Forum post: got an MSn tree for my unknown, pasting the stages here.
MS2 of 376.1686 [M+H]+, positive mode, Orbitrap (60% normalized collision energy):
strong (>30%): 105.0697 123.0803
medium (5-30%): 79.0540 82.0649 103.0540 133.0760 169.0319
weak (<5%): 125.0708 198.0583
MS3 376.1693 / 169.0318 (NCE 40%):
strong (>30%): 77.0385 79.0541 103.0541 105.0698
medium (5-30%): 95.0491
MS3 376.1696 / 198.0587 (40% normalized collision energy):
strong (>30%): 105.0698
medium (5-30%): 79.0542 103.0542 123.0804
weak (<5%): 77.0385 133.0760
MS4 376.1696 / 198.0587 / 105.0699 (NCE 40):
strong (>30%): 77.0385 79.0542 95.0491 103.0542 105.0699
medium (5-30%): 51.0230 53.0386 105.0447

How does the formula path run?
C19H26N3O3S+, minus C11H17N3O gives C8H9O2S+
C19H26N3O3S+, minus C10H14N2O gives C9H12NO2S+, minus CH3NO2S gives C8H9+
formula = C19H25N3O3S
smiles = Cc1ccc(C)c(S(=O)(=O)N2CCCC(Oc3cc(C)nc(C)n3)C2)c1
